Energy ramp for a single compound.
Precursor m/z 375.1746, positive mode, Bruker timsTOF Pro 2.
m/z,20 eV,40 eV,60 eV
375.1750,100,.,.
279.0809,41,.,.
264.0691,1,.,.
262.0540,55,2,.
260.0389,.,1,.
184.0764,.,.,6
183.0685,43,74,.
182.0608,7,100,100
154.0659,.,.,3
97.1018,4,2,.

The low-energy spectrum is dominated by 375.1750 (C20H27N2O3S+), the high-energy spectrum by 182.0608 (C12H8NO+).
{"adduct": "[M+H]+", "fragments": "279.0809 C13H15N2O3S+, 262.0540 C13H12NO3S+, 183.0685 C12H9NO+, 182.0608 C12H8NO+", "formula": "C20H26N2O3S", "smiles": "c1ccnc(Oc2cccc(S(C)(=O)=O)c2)c1CNC(C)C1CCCC1", "name": "(1-cyclopentylethyl)({[2-(3-methanesulfonylphenoxy)pyridin-3-yl]methyl})amine"}
